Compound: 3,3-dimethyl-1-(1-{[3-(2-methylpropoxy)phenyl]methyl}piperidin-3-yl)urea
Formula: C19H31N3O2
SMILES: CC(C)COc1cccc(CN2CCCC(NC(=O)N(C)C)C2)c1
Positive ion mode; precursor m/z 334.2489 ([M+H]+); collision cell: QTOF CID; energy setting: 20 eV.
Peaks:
M [5-30%]	163.1123 [C11H15O+]	246.1861 [C16H24NO+]
S [30-100%]	289.1919 [C17H25N2O2+]	334.2500 [C19H32N3O2+]
CCS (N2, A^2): 194.9
